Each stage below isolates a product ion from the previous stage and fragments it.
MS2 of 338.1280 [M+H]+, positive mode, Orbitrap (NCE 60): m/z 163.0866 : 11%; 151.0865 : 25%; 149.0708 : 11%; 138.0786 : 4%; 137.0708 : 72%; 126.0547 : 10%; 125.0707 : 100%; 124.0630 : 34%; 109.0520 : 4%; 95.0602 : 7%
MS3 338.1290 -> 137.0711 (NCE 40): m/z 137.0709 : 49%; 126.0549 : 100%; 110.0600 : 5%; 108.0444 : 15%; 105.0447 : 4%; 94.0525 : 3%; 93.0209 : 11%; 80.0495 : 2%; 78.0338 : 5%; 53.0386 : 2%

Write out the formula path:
C14H20N5O3S+ -(C7H11N3O2S)-> C7H9N2O+
FORMULA: C14H19N5O3S
SMILES: COc1ccnc(N2CCN(S(=O)(=O)c3cn[nH]c3C)CC2)c1
